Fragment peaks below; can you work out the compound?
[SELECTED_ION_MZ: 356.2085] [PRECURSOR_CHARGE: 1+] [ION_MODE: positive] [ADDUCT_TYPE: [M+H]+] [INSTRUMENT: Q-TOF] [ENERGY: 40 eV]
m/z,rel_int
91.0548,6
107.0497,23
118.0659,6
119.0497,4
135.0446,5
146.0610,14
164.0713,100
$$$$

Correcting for [M+H]+, the parent compound comes out at 356.2085 - 1.0073 = 355.2012 Da.
Accurate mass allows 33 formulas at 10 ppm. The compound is C19H25N5O2 (+1.1 ppm, 10 rings plus double bonds).
Main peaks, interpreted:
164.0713 C9H10NO2+, loss of C10H16N4
146.0610 C9H8NO+, loss of C10H18N4O
118.0659 C8H8N+, loss of C11H18N4O2
107.0497 C7H7O+, loss of C12H19N5O
91.0548 C7H7+, loss of C12H19N5O2; benzyl/tropylium
Interpreted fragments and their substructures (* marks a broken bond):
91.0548 *Cc1ccccc1*
The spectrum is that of N-(cyclopropylmethyl)-2-{2-[({5H,6H,7H,8H-[1,2,4]triazolo[1,5-a]pyridin-6-yl}amino)methyl]phenoxy}acetamide, C19H25N5O2, SMILES O=C(COc1ccccc1CNC1CCc2ncnn2C1)NCC1CC1.
The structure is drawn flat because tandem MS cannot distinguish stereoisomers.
